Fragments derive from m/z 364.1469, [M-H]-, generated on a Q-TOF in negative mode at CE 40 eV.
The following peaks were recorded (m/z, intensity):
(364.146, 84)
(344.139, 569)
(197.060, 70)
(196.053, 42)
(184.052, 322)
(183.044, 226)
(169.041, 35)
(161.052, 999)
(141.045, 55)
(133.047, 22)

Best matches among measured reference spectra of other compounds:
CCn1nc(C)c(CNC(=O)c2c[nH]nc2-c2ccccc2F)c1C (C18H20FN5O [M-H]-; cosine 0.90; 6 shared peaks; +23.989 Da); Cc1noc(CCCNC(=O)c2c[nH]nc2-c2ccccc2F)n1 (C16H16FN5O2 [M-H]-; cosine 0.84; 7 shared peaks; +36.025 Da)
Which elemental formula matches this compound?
C21H20FN3O2
What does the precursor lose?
FH (hydrogen fluoride) to 344.139
Report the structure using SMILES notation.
c1ccc(F)c(-c2n[nH]cc2C(=O)NCC2CCOC2c2ccccc2)c1
